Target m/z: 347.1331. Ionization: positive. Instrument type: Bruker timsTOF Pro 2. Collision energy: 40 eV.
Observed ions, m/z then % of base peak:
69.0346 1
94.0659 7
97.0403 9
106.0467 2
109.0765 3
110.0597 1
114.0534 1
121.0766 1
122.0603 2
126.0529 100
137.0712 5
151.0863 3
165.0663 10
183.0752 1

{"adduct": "[M+H]+", "formula": "C14H17F3N4O3", "smiles": "Cc1noc(C2CC2)c1NC(=O)N1CC(=O)N(CCC(F)(F)F)C1", "name": "N-(5-cyclopropyl-3-methyl-1,2-oxazol-4-yl)-4-oxo-3-(3,3,3-trifluoropropyl)imidazolidine-1-carboxamide"}
